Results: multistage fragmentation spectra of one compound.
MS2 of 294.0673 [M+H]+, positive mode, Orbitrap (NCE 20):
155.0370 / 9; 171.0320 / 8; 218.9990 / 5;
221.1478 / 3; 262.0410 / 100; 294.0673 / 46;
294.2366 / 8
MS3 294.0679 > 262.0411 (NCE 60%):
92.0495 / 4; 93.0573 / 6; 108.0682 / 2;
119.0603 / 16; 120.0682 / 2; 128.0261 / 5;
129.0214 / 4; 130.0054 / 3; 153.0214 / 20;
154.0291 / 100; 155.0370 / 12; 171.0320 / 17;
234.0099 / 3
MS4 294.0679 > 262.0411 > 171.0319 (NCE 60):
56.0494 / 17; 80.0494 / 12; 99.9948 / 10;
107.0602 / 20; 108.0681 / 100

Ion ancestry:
C10H17ClN3O3S+ -(CH4O)-> C9H13ClN3O2S+
FORMULA: C10H16ClN3O3S
SMILES: C(C)Nc1ncc(S(=O)(=O)NCCOC)cc1Cl
